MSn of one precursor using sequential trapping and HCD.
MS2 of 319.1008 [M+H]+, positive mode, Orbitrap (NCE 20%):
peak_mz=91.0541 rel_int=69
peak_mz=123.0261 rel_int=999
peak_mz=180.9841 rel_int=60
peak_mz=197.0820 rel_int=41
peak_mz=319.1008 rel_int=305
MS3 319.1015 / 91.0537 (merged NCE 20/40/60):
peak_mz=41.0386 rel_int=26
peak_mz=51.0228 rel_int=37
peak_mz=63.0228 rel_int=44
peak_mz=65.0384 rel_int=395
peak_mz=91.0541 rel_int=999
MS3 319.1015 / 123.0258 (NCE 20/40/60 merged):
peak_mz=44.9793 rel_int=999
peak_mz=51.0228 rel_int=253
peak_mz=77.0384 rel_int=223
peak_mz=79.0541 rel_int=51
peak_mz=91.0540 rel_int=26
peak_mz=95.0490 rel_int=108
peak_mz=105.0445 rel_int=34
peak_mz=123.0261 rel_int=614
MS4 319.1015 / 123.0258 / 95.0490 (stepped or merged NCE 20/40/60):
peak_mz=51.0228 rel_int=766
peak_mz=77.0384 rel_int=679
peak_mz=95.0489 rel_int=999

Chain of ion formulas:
C18H15N4S+, minus C11H8N4S gives C7H7+
C18H15N4S+, minus C11H8N4 gives C7H7S+
Formula: C18H14N4S
Smiles: c1ccc(CSc2ccc3nnc(-c4ccccc4)n3n2)cc1
Name: 6-(benzylthio)-3-phenyl-[1,2,4]triazolo[4,3-b]pyridazine
